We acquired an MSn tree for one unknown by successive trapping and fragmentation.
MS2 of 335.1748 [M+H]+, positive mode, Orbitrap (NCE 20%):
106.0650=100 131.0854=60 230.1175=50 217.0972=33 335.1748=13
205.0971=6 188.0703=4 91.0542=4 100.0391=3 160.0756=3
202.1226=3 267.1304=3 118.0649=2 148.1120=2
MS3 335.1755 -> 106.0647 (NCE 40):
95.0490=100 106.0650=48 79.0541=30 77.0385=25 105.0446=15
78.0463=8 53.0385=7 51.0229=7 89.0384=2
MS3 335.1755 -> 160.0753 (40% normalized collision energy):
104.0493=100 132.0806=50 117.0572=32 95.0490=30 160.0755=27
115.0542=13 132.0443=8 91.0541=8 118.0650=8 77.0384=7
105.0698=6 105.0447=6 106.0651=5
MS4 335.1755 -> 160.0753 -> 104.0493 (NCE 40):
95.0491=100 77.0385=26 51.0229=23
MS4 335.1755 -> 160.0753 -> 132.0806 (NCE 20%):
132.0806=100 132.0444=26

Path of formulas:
C21H23N2O2+ -(C14H15NO2)-> C7H8N+
C21H23N2O2+ -(C11H13NO)-> C10H10NO+ -(C3H4O)-> C7H6N+
C21H23N2O2+ -(C11H13NO)-> C10H10NO+ -(CO)-> C9H10N+
- Based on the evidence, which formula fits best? C21H22N2O2
- What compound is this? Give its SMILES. O=C(NCC1CC1c1ccccc1)C1CC(=O)N(c2ccccc2)C1
